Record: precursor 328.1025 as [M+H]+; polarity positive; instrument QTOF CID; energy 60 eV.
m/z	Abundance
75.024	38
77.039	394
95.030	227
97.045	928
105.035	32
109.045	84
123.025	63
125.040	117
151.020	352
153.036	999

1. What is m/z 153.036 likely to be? C8H6FO2+
2. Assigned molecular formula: C15H18FNO4S
3. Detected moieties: carboxylic acid, tertiary amine, benzene ring, aryl fluoride
4. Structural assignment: C(c1ccc(F)cc1C(=O)O)N(CC=C)C1CCS(=O)(=O)C1
